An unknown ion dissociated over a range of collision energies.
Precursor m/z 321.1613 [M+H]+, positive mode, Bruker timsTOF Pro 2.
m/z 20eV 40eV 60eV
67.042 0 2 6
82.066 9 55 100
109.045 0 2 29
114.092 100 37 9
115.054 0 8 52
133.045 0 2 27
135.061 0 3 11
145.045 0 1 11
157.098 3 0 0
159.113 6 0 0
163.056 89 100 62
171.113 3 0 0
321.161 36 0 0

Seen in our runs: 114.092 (C6H12NO+) tops the low-energy scan, 82.066 (C5H8N+) tops the high-energy scan.
Fragments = 163.056 C10H8FO+, 145.045 C10H6F+, 135.061 C9H8F+, 133.045 C9H6F+, 115.054 C9H7+, 114.092 C6H12NO+, 109.045 C7H6F+, 82.066 C5H8N+
Formula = C17H21FN2O3
Smiles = COC1CC(C(=O)NCc2oc3ccc(F)cc3c2C)N(C)C1
Name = (2S,4S)-N-[(5-fluoro-3-methyl-1-benzofuran-2-yl)methyl]-4-methoxy-1-methylpyrrolidine-2-carboxamide
